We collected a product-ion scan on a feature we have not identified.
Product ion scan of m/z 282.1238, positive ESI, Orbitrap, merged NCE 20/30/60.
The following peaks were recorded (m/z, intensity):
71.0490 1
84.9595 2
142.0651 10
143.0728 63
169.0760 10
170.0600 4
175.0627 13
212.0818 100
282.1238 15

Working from [M+H]+: M = 282.1238 - 1.0073 = 281.1165 Da.
My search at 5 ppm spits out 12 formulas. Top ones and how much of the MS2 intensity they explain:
C7H17FN7O2P -0.1 ppm, 99%
C16H15N3O2 +0.3 ppm, 99%
C8H17ClFN7O -0.7 ppm, 88%
C11H16ClN7 +3.4 ppm, 86%
C11H15F4N3O +5.0 ppm, 50%
Candidate C16H15N3O2 preferred (+0.3 ppm, RDBE 11); candidates such as C7H17FN7O2P achieve the same coverage only with more heteroatom kinds.
Subformula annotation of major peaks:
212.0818 C12H10N3O+, loss of C4H6O
143.0728 C10H9N+, loss of C6H7N2O2
142.0651 C10H8N+, loss of C6H8N2O2
In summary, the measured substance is Cc1ccnc2ccc(-c3nc(C4CCCO4)no3)cc12, of composition C16H15N3O2.
